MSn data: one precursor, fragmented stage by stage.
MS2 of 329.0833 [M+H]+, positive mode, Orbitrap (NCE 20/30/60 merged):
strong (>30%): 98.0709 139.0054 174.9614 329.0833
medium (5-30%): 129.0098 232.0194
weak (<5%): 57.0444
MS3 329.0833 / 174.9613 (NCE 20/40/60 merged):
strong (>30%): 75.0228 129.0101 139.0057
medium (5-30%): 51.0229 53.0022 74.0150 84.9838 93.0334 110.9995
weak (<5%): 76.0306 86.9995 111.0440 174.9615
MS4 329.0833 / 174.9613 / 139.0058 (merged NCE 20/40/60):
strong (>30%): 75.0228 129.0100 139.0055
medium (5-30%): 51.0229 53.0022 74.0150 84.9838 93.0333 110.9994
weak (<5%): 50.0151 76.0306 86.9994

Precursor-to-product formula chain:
C13H18ClN4O2S+, minus C7H14N4 gives C6H4ClO2S+
formula: C13H17ClN4O2S
smiles: Cc1nc(C)n(C(C)CNS(=O)(=O)c2ccc(Cl)cc2)n1
